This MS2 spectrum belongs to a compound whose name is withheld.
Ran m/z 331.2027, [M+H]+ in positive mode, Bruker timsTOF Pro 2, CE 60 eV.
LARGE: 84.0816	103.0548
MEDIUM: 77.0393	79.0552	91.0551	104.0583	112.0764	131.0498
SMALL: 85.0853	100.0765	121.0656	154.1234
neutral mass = 330.1943
precursor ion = C19H27N2O3+
fragments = 112.0764 C6H10NO+; 103.0548 C8H7+; 91.0551 C7H7+; 84.0816 C5H10N+; 77.0393 C6H5+
diagnostic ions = 91.0551 = benzyl/tropylium; 84.0816 = tetrahydropyridinium (piperidine type); 77.0393 = phenyl
formula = C19H26N2O3
rdbe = 8
groups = amide; alcohol; benzene ring; piperidine
smiles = C(CO)(C(=O)N1CCCC(C(=O)NCC2CC2)C1)c1ccccc1
